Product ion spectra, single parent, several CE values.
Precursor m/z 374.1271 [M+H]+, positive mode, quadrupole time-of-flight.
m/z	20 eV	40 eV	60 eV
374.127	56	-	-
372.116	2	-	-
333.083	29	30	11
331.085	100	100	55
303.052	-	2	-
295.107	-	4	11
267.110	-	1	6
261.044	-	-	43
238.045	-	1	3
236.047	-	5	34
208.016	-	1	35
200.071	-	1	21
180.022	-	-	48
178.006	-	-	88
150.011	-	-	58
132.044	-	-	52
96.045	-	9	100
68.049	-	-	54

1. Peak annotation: 331.085 C17H16ClN2O3+; 295.107 C17H15N2O3+; 261.044 C13H10ClN2O2+; 132.044 C8H6NO+; 68.049 C4H6N+
2. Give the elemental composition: C19H20ClN3O3
3. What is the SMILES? CN1CCc2nc(C=Cc3cc(Cl)c4c(c3)OCCCO4)[nH]c(=O)c2C1
